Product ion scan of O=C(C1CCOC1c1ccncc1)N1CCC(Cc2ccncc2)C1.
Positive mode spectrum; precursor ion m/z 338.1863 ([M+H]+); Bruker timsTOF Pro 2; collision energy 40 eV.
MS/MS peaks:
# Large, over 30%
148.076 [C9H10NO+]
# Medium, 5 to 30%
163.123 [C10H15N2+], 148.040 [C8H6NO2+], 146.091, 132.084, 130.068 [C9H8N+], 120.083, 118.061
